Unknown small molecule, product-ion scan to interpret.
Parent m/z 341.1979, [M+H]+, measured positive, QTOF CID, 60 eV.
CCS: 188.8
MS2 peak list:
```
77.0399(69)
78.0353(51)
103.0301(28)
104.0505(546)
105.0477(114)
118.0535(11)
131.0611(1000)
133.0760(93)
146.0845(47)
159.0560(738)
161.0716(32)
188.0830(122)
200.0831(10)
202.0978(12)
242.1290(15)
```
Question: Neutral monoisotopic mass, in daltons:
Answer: 340.1899
Question: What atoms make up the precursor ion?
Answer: C19H25N4O2+
Question: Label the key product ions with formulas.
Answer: 159.0560 C9H7N2O+, 131.0611 C8H7N2+, 104.0505 C7H6N+
Question: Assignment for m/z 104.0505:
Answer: C7H6N+
Question: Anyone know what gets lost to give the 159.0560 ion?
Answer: C10H18N2O
Question: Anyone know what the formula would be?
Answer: C19H24N4O2
Question: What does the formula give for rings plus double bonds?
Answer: 10
Question: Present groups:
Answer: amide, pyridine, piperidine, imidazole
Question: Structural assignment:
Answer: Cc1cn2ccc(C(=O)N3CCCC(C(=O)NCC4CC4)C3)cc2n1
